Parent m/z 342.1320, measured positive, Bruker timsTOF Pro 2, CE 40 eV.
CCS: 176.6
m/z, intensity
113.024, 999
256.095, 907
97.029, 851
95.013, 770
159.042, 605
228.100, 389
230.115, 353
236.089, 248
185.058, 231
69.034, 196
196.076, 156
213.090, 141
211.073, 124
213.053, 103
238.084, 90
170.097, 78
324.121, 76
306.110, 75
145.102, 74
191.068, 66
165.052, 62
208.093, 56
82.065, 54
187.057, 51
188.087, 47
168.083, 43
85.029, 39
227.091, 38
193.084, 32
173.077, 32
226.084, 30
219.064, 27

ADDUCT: [M+H]+
FORMULA: C17H18F3NO3
FRAGMENTS: 256.095 C13H13F3NO+, 159.042 C8H6F3+, 113.024 C5H5O3+
SMILES: O=C(O)C1(C(=O)N2CCCC(c3cccc(C(F)(F)F)c3)C2)CC1
NAME: 1-{3-[3-(trifluoromethyl)phenyl]piperidine-1-carbonyl}cyclopropane-1-carboxylic acid
